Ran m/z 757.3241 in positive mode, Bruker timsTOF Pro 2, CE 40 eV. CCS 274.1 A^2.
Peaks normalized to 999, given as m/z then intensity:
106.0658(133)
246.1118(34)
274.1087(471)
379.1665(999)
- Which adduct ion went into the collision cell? [2M+H]+
- Uncharged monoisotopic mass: 378.1580
- Give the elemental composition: C22H22N2O4
- Peak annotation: 379.1665 C22H23N2O4+, 274.1087 C15H16NO4+, 246.1118 C14H16NO3+, 106.0658 C7H8N+
- DBE: 13
- Structural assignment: O=C(O)C1CN(C(=O)C2CC(=O)N(c3ccccc3)C2)CC1c1ccccc1
